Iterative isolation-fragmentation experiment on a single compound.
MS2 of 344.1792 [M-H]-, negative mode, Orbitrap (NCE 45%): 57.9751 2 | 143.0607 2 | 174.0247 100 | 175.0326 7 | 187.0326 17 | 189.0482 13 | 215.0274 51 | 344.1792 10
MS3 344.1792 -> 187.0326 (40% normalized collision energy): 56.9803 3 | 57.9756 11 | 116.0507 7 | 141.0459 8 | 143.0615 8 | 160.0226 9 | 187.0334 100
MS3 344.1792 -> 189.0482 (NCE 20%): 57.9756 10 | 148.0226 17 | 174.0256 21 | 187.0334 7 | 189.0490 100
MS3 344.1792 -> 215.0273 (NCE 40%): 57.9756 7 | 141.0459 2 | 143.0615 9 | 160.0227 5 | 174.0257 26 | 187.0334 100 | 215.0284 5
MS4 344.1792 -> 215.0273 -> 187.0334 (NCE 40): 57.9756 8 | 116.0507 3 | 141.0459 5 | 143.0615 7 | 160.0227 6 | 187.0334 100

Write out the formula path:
C19H26N3OS- -(C9H19NO)-> C10H7N2S-
C19H26N3OS- -(C9H17NO)-> C10H9N2S-
C19H26N3OS- -(C8H19N)-> C11H7N2OS- -(CO)-> C10H7N2S-
formula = C19H27N3OS
smiles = CC(C)(C)CC(C)(C)NC(=O)CSc1ncc(-c2ccccc2)[nH]1
